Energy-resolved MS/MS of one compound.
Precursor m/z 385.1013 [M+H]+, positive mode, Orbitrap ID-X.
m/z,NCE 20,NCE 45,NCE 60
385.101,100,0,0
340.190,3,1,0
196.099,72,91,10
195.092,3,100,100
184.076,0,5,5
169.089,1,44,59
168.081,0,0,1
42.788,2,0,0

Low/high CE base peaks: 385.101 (C20H18FN2O3S+) / 195.092 (C13H11N2+).
1. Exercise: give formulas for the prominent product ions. 195.092 C13H11N2+
2. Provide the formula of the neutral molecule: C20H17FN2O3S
3. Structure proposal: COc1ccc(F)cc1S(=O)(=O)N1CCc2cc(-c3ccncc3)ccc21
